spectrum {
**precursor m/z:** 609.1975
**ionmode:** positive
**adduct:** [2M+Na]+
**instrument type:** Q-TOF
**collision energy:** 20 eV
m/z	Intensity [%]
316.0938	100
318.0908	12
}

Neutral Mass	293.1043
Formula	C13H16ClN5O
Precursor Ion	C26H32Cl2N10NaO2+
Fragments	316.0938 C13H16ClN5NaO+
